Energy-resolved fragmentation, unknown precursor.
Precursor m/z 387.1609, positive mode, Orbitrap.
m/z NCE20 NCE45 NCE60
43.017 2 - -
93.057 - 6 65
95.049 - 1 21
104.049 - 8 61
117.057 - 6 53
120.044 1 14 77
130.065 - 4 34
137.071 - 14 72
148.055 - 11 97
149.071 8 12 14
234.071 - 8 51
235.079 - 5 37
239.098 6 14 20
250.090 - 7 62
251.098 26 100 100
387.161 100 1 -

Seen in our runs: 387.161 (C23H20FN4O+) tops the low-energy scan, 251.098 (C16H12FN2+) tops the high-energy scan.
adduct	[M+H]+
formula	C23H19FN4O
smiles	O=C(Cc1cccnc1)NCc1cn(-c2ccccc2)nc1-c1ccc(F)cc1
